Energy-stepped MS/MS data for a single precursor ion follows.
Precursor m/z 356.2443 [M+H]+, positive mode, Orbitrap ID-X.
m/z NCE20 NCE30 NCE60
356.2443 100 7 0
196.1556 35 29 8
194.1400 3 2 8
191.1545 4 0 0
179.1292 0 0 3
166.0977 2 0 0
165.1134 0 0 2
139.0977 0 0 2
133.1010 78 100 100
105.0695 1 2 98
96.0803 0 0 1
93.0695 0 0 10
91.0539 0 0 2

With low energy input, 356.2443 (C20H30N5O+) is the prominent product ion; with high energy input, 133.1010 (C10H13+) is.
Annotate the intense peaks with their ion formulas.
196.1556 C9H18N5+, 133.1010 C10H13+
Which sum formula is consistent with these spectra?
C20H29N5O
Identify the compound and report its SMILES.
Cc1ccc(C(C)(C)C(=O)N2CCC(c3nc(N(C)C)n[nH]3)CC2)cc1
